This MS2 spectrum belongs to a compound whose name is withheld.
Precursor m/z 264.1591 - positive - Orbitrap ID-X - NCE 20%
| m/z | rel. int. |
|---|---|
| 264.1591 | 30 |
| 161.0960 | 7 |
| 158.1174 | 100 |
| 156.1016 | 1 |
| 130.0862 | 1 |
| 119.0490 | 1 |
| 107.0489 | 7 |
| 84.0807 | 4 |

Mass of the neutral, [M+H]+ basis: 264.1591 - 1.0073 = 263.1518 Da
We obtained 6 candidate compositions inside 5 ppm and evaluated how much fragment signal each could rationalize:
C15H21NO3 -1.2 ppm, 100%
C9H22N5O2P +2.7 ppm, 93%
C8H18FN7O2 +4.6 ppm, 93%
The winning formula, C15H21NO3, shows a -1.2 ppm deviation and RDBE 6.
Fragment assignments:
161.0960 C11H13O+, loss of C4H9NO2
158.1174 C8H16NO2+, loss of C7H6O
107.0489 C7H7O+, loss of C8H15NO2
84.0807 C5H10N+, loss of C10H12O3
Structure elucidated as CCOC(=O)CN1Cc2ccccc2OC(C)(C)C1; its formula is C15H21NO3.
